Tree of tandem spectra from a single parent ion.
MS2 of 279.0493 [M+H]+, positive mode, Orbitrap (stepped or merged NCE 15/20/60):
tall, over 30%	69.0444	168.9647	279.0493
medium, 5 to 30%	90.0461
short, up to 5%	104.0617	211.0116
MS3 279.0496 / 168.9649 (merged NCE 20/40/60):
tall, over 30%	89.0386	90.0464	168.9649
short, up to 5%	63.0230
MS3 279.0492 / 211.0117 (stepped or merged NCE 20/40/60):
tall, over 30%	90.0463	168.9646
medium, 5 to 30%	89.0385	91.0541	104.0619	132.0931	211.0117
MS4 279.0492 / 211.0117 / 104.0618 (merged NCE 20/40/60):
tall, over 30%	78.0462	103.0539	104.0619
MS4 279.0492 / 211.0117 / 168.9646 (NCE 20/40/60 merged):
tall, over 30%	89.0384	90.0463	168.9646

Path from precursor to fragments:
C13H16BrN2+, minus C6H10N2 gives C7H6Br+
C13H16BrN2+, minus C3H4N2 gives C10H12Br+, minus C2H4Br gives C8H8+
C13H16BrN2+, minus C3H4N2 gives C10H12Br+, minus C3H6 gives C7H6Br+
FORMULA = C13H15BrN2
SMILES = Brc1ccc(CCCCn2ccnc2)cc1
NAME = Heme Oxygenase-1-IN-1
